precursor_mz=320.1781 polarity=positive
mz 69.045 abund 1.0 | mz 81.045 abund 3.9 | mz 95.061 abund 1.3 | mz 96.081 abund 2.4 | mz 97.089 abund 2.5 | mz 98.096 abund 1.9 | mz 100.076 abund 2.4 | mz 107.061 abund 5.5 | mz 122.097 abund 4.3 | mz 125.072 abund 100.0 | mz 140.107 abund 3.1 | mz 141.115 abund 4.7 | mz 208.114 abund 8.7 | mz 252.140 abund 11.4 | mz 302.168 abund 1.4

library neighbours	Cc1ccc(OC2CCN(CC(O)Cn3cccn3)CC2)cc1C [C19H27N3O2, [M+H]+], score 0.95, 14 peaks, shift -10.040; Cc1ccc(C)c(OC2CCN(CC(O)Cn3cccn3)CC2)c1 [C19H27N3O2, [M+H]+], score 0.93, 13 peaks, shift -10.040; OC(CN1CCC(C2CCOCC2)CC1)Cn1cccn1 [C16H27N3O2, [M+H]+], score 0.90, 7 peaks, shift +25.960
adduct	[M+H]+
formula	C17H22FN3O2
fragments	252.140 C14H19FNO2+; 208.114 C12H15FNO+; 141.115 C8H15NO+; 140.107 C8H14NO+; 81.045 C4H5N2+
groups	alcohol, tertiary amine, benzene ring, piperidine, pyrazole, aryl fluoride
smiles	OC(CN1CCC(Oc2ccc(F)cc2)CC1)Cn1cccn1
name	1-[4-(4-fluorophenoxy)piperidin-1-yl]-3-(1H-pyrazol-1-yl)propan-2-ol
instrument	Bruker timsTOF Pro 2
collision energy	40 eV
